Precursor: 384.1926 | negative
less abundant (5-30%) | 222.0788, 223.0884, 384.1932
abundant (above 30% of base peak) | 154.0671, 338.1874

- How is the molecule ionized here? [M+HCOO]-
- Write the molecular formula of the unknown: C20H25N3O2
- Main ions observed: 338.1874 C20H24N3O2-, 223.0884 C14H11N2O-, 154.0671 C11H8N-
- Identify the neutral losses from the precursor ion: CH2O2 (formic acid from the adduct) to 338.1874
- What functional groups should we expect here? urea; benzene ring; pyridine
- Elucidated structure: n1cccc(-c2ccc(C(C)NC(=O)NCCC3CCCO3)cc2)c1
- Instrument: Bruker timsTOF Pro 2
- Which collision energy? stepped 20/40/60 eV
- CCS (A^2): 200.5
